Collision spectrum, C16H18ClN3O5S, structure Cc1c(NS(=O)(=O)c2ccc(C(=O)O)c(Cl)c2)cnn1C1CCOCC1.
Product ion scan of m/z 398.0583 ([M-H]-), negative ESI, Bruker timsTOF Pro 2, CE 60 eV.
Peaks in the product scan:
- large, > 30 %: 94.9959, 138.9850 [C6H3O2S-]
- medium, 5–30 %: 94.9929, 233.0263, 234.0348 [C10H8N3O2S-], 318.0920 [C15H16N3O3S-]
Ion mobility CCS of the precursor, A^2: 199.9
